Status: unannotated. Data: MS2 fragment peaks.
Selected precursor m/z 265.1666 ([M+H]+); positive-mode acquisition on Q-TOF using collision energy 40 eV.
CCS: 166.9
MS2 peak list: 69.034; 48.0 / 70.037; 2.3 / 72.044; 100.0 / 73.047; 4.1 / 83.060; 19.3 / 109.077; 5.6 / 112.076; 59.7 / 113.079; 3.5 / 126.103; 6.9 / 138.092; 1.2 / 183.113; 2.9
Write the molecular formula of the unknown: C13H20N4O2. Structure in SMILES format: Cc1cnn(CCNC(=O)C2CC(C)CC(=O)N2)c1.
